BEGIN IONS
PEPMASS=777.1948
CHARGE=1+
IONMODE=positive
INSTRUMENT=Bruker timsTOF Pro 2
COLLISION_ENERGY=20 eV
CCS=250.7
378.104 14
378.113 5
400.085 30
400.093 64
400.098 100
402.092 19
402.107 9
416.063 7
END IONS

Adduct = [2M+Na]+
Formula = C17H19N3O5S
